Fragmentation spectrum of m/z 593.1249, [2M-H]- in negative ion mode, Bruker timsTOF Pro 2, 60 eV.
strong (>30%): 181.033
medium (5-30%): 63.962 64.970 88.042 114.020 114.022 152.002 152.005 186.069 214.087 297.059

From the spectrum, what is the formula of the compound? C13H15NO5S
Q: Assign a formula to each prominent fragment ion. 181.033 C9H9O2S-, 114.020 C4H4NO3-, 64.970 HO2S-
Which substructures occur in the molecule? carboxylic acid; alcohol; sulfonamide; benzene ring
SMILES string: O=C(O)C1(O)CN(S(=O)(=O)C2Cc3ccccc3C2)C1
